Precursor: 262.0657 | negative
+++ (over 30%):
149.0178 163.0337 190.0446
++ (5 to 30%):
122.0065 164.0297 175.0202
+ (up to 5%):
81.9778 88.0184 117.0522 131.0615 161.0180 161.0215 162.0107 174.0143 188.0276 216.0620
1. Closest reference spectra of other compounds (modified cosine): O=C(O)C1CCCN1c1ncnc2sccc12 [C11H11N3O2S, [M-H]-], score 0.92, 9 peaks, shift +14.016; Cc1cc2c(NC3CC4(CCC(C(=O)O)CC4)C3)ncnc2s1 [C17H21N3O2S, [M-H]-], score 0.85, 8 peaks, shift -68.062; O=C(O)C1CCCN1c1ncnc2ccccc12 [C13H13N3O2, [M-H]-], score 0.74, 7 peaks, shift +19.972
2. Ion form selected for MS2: [M-H]-
3. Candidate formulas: C12H13N3O2S (+0.5 ppm), C8H16ClF2NO4 (-2.3 ppm), C6H16Cl2FN5O (+5.3 ppm), C9H12ClF2N5 (-7.4 ppm); 30 CHNOPSFCl formulas within 10 ppm
4. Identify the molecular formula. C12H13N3O2S
5. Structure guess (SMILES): Cc1cc2c(N3CCCC3C(=O)O)ncnc2s1
6. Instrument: Bruker timsTOF Pro 2
7. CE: 40 eV
8. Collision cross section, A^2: 161.1
